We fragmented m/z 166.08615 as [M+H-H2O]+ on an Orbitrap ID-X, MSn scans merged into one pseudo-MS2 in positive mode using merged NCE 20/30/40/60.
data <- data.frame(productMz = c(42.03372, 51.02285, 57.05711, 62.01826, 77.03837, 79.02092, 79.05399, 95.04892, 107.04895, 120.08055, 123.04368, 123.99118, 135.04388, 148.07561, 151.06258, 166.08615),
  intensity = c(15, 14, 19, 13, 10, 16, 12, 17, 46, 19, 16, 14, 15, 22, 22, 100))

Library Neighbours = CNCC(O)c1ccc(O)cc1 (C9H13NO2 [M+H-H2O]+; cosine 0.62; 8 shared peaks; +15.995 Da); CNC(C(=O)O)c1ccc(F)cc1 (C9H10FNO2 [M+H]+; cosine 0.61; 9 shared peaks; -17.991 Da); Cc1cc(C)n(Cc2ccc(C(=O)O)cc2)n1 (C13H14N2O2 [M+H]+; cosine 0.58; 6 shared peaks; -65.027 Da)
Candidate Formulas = C9H13NO3 (-0.6 ppm), C7H15F2NS (+0.6 ppm), C4H14ClN5O (+4.1 ppm)
Formula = C9H13NO3
Fragments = 151.06258 C8H9NO2+; 148.07561 C9H10NO+; 120.08055 C8H10N+; 107.04895 C7H7O+; 57.05711 C3H7N+
Neutral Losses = CH3 (a methyl radical) to 151.06258, H2O (water) to 148.07561
Rdbe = 4
Np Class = Alkaloids / Tyrosine alkaloids / Phenylethylamines
Groups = phenol, alcohol, secondary amine, benzene ring
Name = DL-Adrenaline
Smiles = CNCC(O)c1ccc(O)c(O)c1
Reported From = Vicia faba, Homo sapiens, Hemidesmus indicus
